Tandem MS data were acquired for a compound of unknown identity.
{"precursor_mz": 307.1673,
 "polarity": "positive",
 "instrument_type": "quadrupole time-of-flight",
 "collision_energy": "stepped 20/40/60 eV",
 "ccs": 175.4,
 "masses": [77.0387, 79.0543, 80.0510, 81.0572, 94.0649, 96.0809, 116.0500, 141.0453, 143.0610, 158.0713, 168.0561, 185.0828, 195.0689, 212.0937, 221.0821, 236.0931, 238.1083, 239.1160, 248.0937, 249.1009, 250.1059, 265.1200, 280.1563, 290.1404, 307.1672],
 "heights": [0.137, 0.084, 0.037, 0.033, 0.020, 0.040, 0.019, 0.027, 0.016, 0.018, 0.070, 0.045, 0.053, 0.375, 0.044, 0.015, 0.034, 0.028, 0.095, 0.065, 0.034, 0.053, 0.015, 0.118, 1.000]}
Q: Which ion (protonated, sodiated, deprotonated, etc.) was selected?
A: [M+H]+
Q: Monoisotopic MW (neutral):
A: 306.1593
Q: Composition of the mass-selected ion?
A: C17H19N6+
Q: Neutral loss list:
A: H3N (ammonia) to 290.1404
Q: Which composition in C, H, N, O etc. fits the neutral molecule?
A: C17H18N6
Q: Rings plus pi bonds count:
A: 12
Q: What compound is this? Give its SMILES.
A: NC12CCC1CN(c1ncnc3c1cnn3-c1ccccc1)C2
